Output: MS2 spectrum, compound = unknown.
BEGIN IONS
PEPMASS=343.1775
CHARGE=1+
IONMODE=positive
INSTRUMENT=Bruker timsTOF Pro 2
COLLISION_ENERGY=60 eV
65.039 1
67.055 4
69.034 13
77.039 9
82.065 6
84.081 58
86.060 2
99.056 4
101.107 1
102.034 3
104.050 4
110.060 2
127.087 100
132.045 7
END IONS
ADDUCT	[M+H]+
FORMULA	C18H22N4O3
SMILES	O=C(NC1CCN(C(=O)NCc2noc3ccccc23)CC1)C1CC1
NAME	N-[(1,2-benzoxazol-3-yl)methyl]-4-cyclopropaneamidopiperidine-1-carboxamide
